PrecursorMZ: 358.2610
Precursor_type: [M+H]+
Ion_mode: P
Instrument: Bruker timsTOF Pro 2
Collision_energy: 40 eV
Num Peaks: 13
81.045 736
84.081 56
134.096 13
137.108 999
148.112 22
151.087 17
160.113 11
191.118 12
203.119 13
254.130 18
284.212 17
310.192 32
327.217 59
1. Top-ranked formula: C20H31N5O
2. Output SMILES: CNC(=O)c1ccc(C2CCCCN2Cc2cnn(CC(C)C)c2)n1C
